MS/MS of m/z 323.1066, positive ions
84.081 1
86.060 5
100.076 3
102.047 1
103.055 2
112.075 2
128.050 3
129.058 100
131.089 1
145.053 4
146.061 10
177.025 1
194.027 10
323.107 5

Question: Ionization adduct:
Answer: [M+H]+
Question: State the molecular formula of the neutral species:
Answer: C15H18N2O4S
Question: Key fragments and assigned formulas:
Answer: 194.027 C9H8NO2S+; 129.058 C9H7N+; 86.060 C4H8NO+
Question: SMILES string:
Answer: O=S(=O)(c1cccc2ncccc12)N1CC(CO)OCC1C
Question: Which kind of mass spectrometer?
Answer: Bruker timsTOF Pro 2
Question: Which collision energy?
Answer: 40 eV
Question: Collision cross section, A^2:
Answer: 172.8
